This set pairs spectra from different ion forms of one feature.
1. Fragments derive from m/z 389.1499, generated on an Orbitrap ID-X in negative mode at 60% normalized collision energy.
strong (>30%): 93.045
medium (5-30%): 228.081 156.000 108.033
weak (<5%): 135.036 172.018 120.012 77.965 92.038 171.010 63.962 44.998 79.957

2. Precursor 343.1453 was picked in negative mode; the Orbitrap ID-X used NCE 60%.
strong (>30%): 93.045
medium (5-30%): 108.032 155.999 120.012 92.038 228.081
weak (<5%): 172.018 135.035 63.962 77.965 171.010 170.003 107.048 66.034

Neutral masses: 344.1517 from 389.1499 as [M+HCOO]-; 344.1526 from 343.1453 as [M-H]-.
Formula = C14H24N4O4S
Fragments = from the [M-H]- precursor, 228.081 C9H14N3O2S-; 155.999 C5H4N2O2S-; 120.012 C3H6NO2S-; 93.045 C5H5N2-; 92.038 C5H4N2-
Smiles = CCC(CO)NC(=O)Nc1ccc(S(=O)(=O)NC(C)(C)C)cn1
